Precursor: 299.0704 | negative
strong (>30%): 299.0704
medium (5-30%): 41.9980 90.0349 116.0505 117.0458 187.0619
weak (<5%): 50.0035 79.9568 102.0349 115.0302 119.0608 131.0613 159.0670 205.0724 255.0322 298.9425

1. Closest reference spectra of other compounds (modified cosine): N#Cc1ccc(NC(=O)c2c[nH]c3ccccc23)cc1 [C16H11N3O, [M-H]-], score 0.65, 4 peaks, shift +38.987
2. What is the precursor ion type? [M-H]-
3. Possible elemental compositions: C15H13ClN4O (-0.4 ppm), C7H15Cl2FN8 (-1.3 ppm), C11H22FO2PS2 (-2.0 ppm); 29 CHNOPSFCl formulas within 5 ppm
4. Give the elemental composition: C15H13ClN4O
5. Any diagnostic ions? 41.9980 = cyanate
6. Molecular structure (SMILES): Cn1nnc2cc(CNC(=O)c3cccc(Cl)c3)ccc21
7. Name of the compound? 3-CHLORO-N-[(1-METHYL-1H-1,2,3-BENZOTRIAZOL-5-YL)METHYL]BENZAMIDE
8. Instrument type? Orbitrap ID-X, MSn scans merged into one pseudo-MS2
9. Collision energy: merged NCE 20/40/45/60
